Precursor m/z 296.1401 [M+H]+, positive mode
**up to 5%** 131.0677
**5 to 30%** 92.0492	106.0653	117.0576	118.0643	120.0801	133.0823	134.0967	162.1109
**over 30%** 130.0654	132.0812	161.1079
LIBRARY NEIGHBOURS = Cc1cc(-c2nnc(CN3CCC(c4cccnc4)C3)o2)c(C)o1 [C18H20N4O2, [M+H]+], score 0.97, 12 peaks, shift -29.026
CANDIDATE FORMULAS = C11H23Cl2N5 (-0.8 ppm), C17H17N3O2 (+2.5 ppm), C14H21ClF3N (+4.6 ppm), C12H15F2N7 (-9.7 ppm); 23 CHNOPSFCl formulas within 10 ppm
FORMULA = C17H17N3O2
GROUPS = tertiary amine, pyridine, pyrrolidine, furan
SMILES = c1cncc(C2CCN(Cc3cc(-c4ccco4)on3)C2)c1
INSTRUMENT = Bruker timsTOF Pro 2
COLLISION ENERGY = 40 eV
CCS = 172.6
